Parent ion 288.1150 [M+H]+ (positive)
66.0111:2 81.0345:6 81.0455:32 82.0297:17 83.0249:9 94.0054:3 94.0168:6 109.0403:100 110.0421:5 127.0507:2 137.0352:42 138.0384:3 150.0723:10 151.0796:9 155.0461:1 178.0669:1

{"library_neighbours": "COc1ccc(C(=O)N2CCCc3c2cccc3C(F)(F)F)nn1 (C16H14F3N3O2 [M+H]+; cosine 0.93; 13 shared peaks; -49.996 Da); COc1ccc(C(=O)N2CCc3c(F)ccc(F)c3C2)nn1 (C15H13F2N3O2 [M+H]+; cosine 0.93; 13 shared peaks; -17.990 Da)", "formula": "C15H14FN3O2", "fragments": "151.0796 C9H10FN+, 150.0723 C9H9FN+, 137.0352 C6H5N2O2+", "smiles": "COc1ccc(C(=O)N2CCCc3cc(F)ccc32)nn1", "instrument": "Bruker timsTOF Pro 2", "collision_energy": "40 eV", "ccs": "162.9"}
